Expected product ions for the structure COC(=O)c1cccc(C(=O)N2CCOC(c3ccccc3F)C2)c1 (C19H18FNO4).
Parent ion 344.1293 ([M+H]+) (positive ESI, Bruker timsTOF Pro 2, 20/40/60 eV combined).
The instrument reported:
major (>30%): [135.045,163.040,344.130 [C19H19FNO4+]]
moderate (5-30%): [75.023 [C6H3+],103.018 [C7H3O+],119.013,120.021 [C7H4O2+],207.066 [C11H11O4+],312.104 [C18H15FNO3+]]
minor (<5%): [77.039 [C6H5+],107.050 [C7H7O+],164.088 [C10H11FN+],183.062,184.069,225.072 [C15H10FO+]]
CCS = 180.5
